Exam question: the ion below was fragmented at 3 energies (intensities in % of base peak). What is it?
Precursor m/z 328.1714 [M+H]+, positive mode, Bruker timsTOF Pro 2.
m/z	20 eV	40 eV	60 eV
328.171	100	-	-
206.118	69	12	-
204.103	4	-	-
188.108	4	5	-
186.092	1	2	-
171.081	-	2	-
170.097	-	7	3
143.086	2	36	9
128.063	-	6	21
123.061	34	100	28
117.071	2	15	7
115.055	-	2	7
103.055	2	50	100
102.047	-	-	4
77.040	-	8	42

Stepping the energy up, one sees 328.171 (C20H23FNO2+) lose its lead to 103.055 (C8H7+).
Q: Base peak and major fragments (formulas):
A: 206.118 C12H16NO2+; 143.086 C11H11+; 128.063 C10H8+; 123.061 C8H8F+; 103.055 C8H7+
Q: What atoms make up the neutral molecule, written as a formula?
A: C20H22FNO2
Q: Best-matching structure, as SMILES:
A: CC(c1ccccc1F)N1CCC(c2ccccc2C(=O)O)CC1
Q: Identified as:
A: 2-{1-[1-(2-fluorophenyl)ethyl]piperidin-4-yl}benzoic acid
